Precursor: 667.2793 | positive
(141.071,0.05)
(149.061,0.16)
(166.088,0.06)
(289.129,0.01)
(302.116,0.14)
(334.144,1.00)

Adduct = [2M+H]+
Formula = C21H19NO3
Groups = ester, amide, methoxy, benzene ring
Name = methyl 4-{[2-(naphthalen-2-yl)acetamido]methyl}benzoate
Smiles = c1cc(C(=O)OC)ccc1CNC(=O)Cc1ccc2ccccc2c1
Instrument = Bruker timsTOF Pro 2
Collision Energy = 40 eV
Ccs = 255.8
